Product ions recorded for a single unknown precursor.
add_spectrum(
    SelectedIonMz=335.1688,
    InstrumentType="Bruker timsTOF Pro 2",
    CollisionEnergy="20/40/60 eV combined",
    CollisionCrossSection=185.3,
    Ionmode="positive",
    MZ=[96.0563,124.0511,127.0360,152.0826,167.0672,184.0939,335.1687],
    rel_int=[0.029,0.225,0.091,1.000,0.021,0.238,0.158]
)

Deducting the [M+H]+ adduct from the precursor gives 335.1688 - 1.0073 = 334.1615 Da.
formula_candidates=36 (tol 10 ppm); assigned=C17H20F2N4O; error=+3.0 ppm; rdbe=9
Main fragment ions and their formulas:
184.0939 C10H12F2N+, loss of C7H9N3O
152.0826 C7H10N3O+, loss of C10H11F2N
127.0360 C7H5F2+, loss of C10H16N4O
124.0511 C5H6N3O+, loss of C12H15F2N
Fragments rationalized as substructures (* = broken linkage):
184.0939 *N1CCC(c2c(F)cccc2F)C1
152.0826 *C(=O)Nc1cc(CC)nn1C
127.0360 *C(*)c1c(F)cccc1F
124.0511 *C(=O)Nc1cc(*)nn1C
Taken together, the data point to 3-(2,6-difluorophenyl)-N-(3-ethyl-1-methyl-1H-pyrazol-5-yl)pyrrolidine-1-carboxamide (C17H20F2N4O; CCc1cc(NC(=O)N2CCC(c3c(F)cccc3F)C2)n(C)n1).
